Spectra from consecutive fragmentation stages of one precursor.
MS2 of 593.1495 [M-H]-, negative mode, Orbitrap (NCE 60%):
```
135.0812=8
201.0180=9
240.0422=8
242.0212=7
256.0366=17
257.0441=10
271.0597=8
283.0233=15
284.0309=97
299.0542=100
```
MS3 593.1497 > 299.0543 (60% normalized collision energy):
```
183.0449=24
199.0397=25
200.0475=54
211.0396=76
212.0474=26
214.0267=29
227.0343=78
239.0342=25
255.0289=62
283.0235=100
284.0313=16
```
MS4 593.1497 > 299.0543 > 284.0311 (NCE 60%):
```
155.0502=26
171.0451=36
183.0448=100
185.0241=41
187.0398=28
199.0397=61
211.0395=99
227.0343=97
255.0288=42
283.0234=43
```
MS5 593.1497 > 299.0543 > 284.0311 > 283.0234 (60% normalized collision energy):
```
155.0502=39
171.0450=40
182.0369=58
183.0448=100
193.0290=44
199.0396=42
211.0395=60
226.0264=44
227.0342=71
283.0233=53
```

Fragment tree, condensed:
C27H29O15- -(C11H18O9)-> C16H11O6- -(CH3)-> C15H8O6- -(H)-> C15H7O6-
Which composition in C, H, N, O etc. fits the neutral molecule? C27H30O15. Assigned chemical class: Coumarins and derivatives / Coumarin glycosides. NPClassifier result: Shikimates and Phenylpropanoids / Coumarins. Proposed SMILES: C(OC1OCC(O)(CO)C1O)C1OC(Oc2cc(OC)cc3oc(=O)cc(-c4ccc(O)c(O)c4)c23)C(O)C(O)C1O.
